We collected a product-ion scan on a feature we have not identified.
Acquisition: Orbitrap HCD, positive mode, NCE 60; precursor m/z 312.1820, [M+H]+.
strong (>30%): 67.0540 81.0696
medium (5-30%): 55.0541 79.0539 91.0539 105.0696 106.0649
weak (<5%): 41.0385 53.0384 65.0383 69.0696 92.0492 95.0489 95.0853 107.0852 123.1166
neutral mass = 311.1746
formula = C17H21N5O
groups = amide, benzene ring
smiles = O=C(Nc1ccccc1-c1nn[nH]n1)C1CCC(C2CC2)CC1
